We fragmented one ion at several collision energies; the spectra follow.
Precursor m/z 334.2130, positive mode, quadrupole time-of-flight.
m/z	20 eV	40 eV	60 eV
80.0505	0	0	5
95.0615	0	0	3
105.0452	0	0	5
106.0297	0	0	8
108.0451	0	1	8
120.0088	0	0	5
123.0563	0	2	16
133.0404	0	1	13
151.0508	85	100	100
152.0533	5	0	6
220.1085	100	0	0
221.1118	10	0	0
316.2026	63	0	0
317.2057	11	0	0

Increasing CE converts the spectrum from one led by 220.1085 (C11H14N3O2+) to one led by 151.0508 (C7H7N2O2+).
What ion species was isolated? [M+H]+. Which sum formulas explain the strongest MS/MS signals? 316.2026 C18H26N3O2+, 220.1085 C11H14N3O2+, 151.0508 C7H7N2O2+, 133.0404 C7H5N2O+, 123.0563 C6H7N2O+. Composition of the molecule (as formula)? C18H27N3O3. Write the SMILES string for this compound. Cn1cc(C(N)=O)cc1C(=O)N1CCCC1C1CCCCC1(C)O.
